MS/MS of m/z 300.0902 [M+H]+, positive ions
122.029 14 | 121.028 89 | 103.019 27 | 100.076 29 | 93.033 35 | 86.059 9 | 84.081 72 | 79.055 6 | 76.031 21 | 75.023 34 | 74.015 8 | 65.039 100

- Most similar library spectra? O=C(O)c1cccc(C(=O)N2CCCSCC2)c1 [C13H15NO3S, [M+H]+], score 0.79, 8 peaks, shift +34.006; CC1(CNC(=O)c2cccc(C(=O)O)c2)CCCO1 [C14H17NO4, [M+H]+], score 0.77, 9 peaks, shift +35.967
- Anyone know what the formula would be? C13H17NO5S
- Assign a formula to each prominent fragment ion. 121.028 C7H5O2+, 103.019 C7H3O+, 100.076 C5H10NO+, 93.033 C6H5O+, 84.081 C5H10N+, 76.031 C6H4+, 75.023 C6H3+, 65.039 C5H5+
- Can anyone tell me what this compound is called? 3-[(2-ethylmorpholin-4-yl)sulfonyl]benzoic acid
- Structure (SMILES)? CCC1CN(S(=O)(=O)c2cccc(C(=O)O)c2)CCO1
- Instrument: Bruker timsTOF Pro 2
- Energy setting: 60 eV
- Collision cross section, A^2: 164.7
